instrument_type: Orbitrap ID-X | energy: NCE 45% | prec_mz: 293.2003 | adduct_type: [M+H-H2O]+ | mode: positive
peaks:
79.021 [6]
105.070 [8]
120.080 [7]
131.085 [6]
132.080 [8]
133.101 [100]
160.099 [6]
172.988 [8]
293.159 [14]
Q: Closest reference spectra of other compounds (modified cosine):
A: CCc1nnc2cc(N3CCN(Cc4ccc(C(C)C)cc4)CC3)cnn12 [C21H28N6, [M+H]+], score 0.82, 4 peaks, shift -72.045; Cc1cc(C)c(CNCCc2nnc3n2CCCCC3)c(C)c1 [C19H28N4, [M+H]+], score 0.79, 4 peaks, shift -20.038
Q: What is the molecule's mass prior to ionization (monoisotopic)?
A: 310.2045
Q: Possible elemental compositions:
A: C12H30N4O3S (-0.9 ppm), C15H26F4N2 (+1.2 ppm), C10H24F2N8O (-1.7 ppm), C20H26N2O (-3.0 ppm), C12H28ClFN6 (-3.9 ppm); 8 CHNOPSFCl formulas within 5 ppm
Q: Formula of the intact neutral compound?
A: C20H26N2O
Q: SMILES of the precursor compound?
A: Cc1ccc(C(O)CN2CCN(c3ccccc3)CC2)c(C)c1
Q: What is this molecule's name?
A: 1-(2,4-DIMETHYLPHENYL)-2-(4-PHENYLPIPERAZIN-1-YL)ETHAN-1-OL
